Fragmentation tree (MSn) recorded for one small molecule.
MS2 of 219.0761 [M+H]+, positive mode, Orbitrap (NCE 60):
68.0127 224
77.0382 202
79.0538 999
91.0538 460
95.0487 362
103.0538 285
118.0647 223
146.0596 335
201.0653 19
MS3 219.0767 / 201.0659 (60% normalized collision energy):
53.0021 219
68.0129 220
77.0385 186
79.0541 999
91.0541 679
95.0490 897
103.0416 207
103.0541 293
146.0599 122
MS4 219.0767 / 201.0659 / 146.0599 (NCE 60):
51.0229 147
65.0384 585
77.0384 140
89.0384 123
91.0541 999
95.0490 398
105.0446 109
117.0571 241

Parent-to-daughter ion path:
C11H11N2O3+, minus H2O gives C11H9N2O2+, minus C2HNO gives C9H8NO+
1. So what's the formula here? C11H10N2O3
2. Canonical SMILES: Cc1ccc(-n2[nH]c(C(=O)O)cc2=O)cc1
